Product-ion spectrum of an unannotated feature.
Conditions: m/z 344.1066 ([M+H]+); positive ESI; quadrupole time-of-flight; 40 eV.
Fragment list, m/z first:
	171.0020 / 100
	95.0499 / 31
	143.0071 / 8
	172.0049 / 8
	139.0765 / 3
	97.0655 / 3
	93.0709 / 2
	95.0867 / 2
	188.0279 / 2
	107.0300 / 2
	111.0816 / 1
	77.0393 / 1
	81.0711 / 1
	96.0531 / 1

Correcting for [M+H]+, the parent compound comes out at 344.1066 - 1.0073 = 343.0993 Da.
Taking C16H19ClFNO4 from the 76 candidates at 10 ppm (+1.9 ppm error, RDBE 7).
Top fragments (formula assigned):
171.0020 C8H5ClFO+, loss of C8H15NO3
143.0071 C7H5ClF+, loss of C9H15NO4
97.0655 C6H9O+, loss of C10H11ClFNO3
Assigned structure Cc1cc(C(=O)NCC(C(=O)O)C2CCOCC2)c(Cl)cc1F; molecular formula C16H19ClFNO4.
